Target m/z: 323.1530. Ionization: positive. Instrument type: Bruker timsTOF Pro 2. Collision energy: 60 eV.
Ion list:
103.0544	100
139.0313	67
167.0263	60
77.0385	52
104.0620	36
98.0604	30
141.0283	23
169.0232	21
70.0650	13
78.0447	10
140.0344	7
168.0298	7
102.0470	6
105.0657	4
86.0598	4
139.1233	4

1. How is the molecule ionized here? [M+H]+
2. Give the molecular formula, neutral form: C17H23ClN2O2
3. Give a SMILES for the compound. c1(Cl)cc(C)c(C)cc1C(=O)NC(C)CCN1CCCC1=O
